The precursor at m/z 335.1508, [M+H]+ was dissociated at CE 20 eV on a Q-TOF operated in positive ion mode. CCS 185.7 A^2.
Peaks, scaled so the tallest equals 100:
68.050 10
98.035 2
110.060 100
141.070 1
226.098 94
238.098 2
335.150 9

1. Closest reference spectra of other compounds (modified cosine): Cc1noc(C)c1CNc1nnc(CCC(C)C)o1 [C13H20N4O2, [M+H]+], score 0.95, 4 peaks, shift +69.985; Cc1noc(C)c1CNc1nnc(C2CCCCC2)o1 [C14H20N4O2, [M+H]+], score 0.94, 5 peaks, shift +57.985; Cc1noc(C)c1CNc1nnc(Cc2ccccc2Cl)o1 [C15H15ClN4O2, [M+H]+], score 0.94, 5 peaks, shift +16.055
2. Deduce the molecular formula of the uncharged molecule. C19H18N4O2
3. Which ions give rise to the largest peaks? 226.098 C13H12N3O+; 110.060 C6H8NO+; 68.050 C4H6N+
4. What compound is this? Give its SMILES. Cc1noc(C)c1CNc1nnc(Cc2ccc3ccccc3c2)o1
5. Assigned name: N-[(3,5-dimethyl-1,2-oxazol-4-yl)methyl]-5-[(naphthalen-2-yl)methyl]-1,3,4-oxadiazol-2-amine
